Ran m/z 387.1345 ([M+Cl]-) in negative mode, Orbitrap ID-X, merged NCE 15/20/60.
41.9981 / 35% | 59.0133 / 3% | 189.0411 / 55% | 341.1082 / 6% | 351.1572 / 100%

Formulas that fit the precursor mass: C18H20N6O2 (+0.9 ppm), C17H24F4O3 (-3.0 ppm), C14H28N2O6S (-4.9 ppm); 31 CHNOPSFCl formulas within 5 ppm
Deduce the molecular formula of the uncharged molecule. C18H20N6O2
Precursor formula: C18H20ClN6O2-
double_bond_equivalents: 12
Functional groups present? urea; pyridine; piperidine; furan
What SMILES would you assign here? O=C(NCc1nc(-c2ccco2)n[nH]1)N1CCC(c2ccccn2)CC1
